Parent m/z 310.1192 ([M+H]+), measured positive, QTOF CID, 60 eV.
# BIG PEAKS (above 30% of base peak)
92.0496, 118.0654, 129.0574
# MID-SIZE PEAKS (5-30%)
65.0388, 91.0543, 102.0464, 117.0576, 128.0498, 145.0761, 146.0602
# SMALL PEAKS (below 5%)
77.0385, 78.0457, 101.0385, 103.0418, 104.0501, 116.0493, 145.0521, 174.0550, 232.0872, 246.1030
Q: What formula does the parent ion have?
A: C17H16N3O3+
Q: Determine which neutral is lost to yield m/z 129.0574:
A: C8H9N2O3
Q: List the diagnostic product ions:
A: 77.0385 = phenyl
Q: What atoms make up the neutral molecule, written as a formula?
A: C17H15N3O3
Q: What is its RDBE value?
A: 12
Q: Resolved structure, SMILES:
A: Cc1cccc(C(=O)Nc2ccc3c(ccn3CC(=O)O)c2)n1
Q: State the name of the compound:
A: 2-[5-(6-methylpyridine-2-amido)-1H-indol-1-yl]acetic acid
